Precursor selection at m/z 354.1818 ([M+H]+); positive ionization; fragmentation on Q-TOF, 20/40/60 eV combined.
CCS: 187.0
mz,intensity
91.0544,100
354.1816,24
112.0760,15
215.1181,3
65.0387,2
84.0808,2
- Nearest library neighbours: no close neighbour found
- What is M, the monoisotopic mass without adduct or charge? 353.1739
- Neutral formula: C20H23N3O3
- Class-specific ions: 91.0544 = benzyl/tropylium; 84.0808 = tetrahydropyridinium (piperidine type)
- Library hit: N-{[2-(benzyloxy)pyridin-4-yl]methyl}-1-methyl-6-oxopiperidine-2-carboxamide
- What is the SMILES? CN1C(=O)CCCC1C(=O)NCc1ccnc(OCc2ccccc2)c1
